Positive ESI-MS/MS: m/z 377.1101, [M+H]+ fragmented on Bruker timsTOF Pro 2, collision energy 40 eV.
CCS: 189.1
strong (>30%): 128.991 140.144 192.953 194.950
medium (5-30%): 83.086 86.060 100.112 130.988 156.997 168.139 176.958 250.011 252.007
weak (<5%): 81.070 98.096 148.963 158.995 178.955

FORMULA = C16H22ClFN2O3S
GROUPS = amide, sulfonamide, benzene ring, aryl fluoride, aryl chloride
SMILES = CC(C)(NS(=O)(=O)c1ccc(F)c(Cl)c1)C(=O)NCC1CCCC1
